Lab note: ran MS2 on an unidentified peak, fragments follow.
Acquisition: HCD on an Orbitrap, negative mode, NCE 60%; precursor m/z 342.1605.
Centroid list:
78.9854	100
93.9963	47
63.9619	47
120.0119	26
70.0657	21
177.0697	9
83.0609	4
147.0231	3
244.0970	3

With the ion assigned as [M-H]-, the free molecule has mass 342.1605 + 1.0073 = 343.1678.
Formula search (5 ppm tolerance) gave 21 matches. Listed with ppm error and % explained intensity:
C14H25N5O3S -0.1 ppm, 99%
C11H26FN5O4S -3.4 ppm, 99%
C12H30N3O4PS -4.9 ppm, 99%
Parsimony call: C14H25N5O3S (-0.1 ppm, RDBE 5) beats C11H26FN5O4S, which covers the fragments equally but needs more heteroatom kinds.
Peak-by-peak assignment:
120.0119 C3H6NO2S-, loss of C11H18N4O
93.9963 CH4NO2S-, loss of C13H20N4O
78.9854 CH3O2S-, loss of C13H21N5O
70.0657 C4H8N-, loss of C10H16N4O3S
63.9619 O2S-, loss of C14H24N5O
These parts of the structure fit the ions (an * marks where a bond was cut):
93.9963 *N(*)S(C)(=O)=O
78.9854 *S(C)(=O)=O
Spectrum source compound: CCn1nc(C)c(NC(=O)N2CCCN(S(C)(=O)=O)CC2)c1C, C14H25N5O3S.
